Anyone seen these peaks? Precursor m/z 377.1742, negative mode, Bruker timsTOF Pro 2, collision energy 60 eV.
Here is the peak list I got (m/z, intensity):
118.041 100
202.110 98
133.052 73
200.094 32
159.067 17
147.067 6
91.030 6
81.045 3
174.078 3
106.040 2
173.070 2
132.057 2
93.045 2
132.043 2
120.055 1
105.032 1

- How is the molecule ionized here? [M+HCOO]-
- Annotated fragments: 202.110 C10H12N5-; 200.094 C10H10N5-; 159.067 C8H7N4-; 147.067 C7H7N4-; 133.052 C6H5N4-; 118.041 C6H4N3-; 91.030 C5H3N2-; 81.045 C4H5N2-
- Write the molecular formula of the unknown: C16H21FN6O
- Which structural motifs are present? urea, pyrrolidine, imidazole
- Elucidated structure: O=C(NC1CCC(F)C1)N1CCC(Nc2ccc3nccn3n2)C1
